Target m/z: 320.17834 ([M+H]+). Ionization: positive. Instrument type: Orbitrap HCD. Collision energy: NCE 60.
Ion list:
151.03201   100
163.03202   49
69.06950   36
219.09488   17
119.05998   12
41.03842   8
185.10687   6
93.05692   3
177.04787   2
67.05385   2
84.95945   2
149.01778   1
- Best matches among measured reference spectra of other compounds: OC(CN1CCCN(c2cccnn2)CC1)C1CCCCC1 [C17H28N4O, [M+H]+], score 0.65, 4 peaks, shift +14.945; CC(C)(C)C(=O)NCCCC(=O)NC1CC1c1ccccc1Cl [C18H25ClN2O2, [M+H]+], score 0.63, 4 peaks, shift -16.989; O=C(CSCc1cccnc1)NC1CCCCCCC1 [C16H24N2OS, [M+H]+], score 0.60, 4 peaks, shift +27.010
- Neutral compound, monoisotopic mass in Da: 319.1718
- Suggest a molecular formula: C17H25N3OS
- What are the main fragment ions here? 219.09488 C12H15N2S+; 163.03202 C8H7N2S+; 151.03201 C7H7N2S+; 119.05998 C7H7N2+; 93.05692 C6H7N+; 69.06950 C5H9+; 41.03842 C3H5+
- Assigned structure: CCCCC(=O)NC(=S)Nc1ccccc1N1CCCCC1
